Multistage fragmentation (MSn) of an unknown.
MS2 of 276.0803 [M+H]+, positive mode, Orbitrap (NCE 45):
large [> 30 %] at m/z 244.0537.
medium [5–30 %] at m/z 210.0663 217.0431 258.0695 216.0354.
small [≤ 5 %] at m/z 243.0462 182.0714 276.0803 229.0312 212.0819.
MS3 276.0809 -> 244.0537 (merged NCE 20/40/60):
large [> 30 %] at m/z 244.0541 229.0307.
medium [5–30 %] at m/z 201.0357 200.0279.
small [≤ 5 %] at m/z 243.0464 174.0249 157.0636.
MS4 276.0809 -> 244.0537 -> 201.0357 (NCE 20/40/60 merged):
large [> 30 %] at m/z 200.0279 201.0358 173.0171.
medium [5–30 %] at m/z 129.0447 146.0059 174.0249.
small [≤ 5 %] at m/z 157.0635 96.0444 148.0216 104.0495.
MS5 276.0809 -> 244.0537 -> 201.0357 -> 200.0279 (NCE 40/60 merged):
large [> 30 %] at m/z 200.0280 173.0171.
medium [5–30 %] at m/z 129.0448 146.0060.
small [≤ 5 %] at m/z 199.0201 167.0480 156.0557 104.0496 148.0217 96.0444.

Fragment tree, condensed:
C13H14N3O2S+ -(CH4O)-> C12H10N3OS+
1. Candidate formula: C13H13N3O2S
2. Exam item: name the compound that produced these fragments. Collismycin A
3. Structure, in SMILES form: COc1cc(-c2ccccn2)nc(C=NO)c1SC
